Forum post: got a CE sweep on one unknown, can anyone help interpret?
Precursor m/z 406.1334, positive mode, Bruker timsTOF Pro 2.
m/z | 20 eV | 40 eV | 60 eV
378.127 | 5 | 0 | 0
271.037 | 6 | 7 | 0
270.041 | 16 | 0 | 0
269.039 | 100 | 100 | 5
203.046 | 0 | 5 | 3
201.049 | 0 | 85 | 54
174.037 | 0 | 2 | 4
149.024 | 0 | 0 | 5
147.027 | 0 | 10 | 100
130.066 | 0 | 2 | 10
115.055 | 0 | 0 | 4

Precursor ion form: [M+H]+
Assigned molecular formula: C21H19N5O2S
Can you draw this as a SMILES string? C#CCCC1(CCNC(=O)c2cnc3sc(Cc4ccccc4)cn3c2=O)N=N1
